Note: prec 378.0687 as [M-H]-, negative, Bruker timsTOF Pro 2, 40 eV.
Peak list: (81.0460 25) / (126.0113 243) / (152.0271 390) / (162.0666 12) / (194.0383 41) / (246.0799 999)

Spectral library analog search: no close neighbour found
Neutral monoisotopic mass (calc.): 379.0757
Formula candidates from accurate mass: C17H18ClN3O3S (+0.6 ppm), C17H15ClF5NO (-0.7 ppm), C18H13F4N3S (-1.7 ppm), C21H15FNO3P (-3.6 ppm), C13H18ClN3O8 (-6.0 ppm); 153 CHNOPSFCl formulas within 10 ppm
Candidate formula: C17H18ClN3O3S
Proposed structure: O=C(NC1CCc2[nH]ncc2C1)C1(S(=O)(=O)c2ccc(Cl)cc2)CC1
